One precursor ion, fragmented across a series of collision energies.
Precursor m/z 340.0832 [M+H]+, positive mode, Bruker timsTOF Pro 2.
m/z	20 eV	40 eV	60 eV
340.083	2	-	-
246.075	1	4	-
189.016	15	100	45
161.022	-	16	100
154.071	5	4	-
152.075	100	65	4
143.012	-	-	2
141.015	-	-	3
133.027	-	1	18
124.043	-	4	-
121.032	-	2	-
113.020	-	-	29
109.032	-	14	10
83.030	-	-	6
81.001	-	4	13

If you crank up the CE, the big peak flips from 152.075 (C5H14NO2S+) to 161.022 (C7H4F3O+).
Fragmentation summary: 161.022 C7H4F3O+; 152.075 C5H14NO2S+; 133.027 C6H4F3+; 113.020 C6H3F2+; 109.032 C3H9O2S+; 81.001 CH5O2S+
Anyone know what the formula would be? C13H16F3NO4S
SMILES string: CCS(=O)(=O)CCN(C)C(=O)c1ccc(C(F)(F)F)cc1O
